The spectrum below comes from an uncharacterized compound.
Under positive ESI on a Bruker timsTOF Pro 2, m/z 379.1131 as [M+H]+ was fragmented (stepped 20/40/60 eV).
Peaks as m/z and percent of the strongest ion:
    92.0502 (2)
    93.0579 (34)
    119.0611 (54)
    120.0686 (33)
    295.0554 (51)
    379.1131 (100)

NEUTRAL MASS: 378.1050
FRAGMENTS: 295.0554 C13H12FN2O3S+, 120.0686 C7H8N2+
FORMULA: C18H19FN2O4S
RDBE: 10
SMILES: O=S(=O)(c1ccc(OC2CCOCC2)c(F)c1)N1CCc2cnccc21
